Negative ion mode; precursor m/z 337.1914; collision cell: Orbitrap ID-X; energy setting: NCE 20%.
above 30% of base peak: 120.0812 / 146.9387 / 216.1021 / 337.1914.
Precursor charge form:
[M-H]-
Formula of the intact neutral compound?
C21H26N2O2
Report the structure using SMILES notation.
Cc1cccc(NC(=O)CCCC(=O)Nc2cccc(C)c2C)c1C
